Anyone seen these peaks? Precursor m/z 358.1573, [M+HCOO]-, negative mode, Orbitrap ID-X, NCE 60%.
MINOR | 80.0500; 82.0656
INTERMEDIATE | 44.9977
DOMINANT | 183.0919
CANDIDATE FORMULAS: C12H28ClN3O2S (+0.1 ppm), C18H20FN3O (+0.2 ppm), C11H28N3O3PS (+0.6 ppm), C10H22ClF2N7 (-0.7 ppm), C10H24FN5O3S (+2.3 ppm); 13 CHNOPSFCl formulas within 5 ppm
FORMULA: C18H20FN3O
PRECURSOR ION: C19H21FN3O3-
RDBE: 10
SMILES: Cc1cc(NC(=O)NC2CC(C)(F)C2)ccc1-c1ccncc1
